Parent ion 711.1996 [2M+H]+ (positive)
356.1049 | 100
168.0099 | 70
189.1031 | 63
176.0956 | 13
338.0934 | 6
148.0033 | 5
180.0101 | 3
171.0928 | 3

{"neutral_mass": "355.0966", "formula": "C16H16F3N3OS", "precursor_ion": "C32H33F6N6O2S2+", "smiles": "O=C1CCCc2cc(NCc3cnc(CC(F)(F)F)s3)ccc2N1", "name": "7-({[2-(2,2,2-trifluoroethyl)-1,3-thiazol-5-yl]methyl}amino)-2,3,4,5-tetrahydro-1H-1-benzazepin-2-one", "instrument": "Bruker timsTOF Pro 2", "collision_energy": "60 eV", "ccs": "280.4"}
